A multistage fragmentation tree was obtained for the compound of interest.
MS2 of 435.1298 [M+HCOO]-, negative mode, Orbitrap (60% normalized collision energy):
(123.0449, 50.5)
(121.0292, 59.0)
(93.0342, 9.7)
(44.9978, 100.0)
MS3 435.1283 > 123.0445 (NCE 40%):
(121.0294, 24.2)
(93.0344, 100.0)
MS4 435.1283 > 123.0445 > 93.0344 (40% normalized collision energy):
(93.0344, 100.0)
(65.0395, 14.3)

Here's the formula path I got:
C21H23O10- -(C14H16O8)-> C7H7O2- -(CH2O)-> C6H5O-
{"formula": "C20H22O8", "class": "Carbohydrates and carbohydrate conjugates", "np_class": "Shikimates and Phenylpropanoids > Phenolic acids (C6-C1) > Simple phenolic acids", "smiles": "O=C(OCC1OC(Oc2ccccc2CO)C(O)C(O)C1O)c1ccccc1", "name": "Populin"}
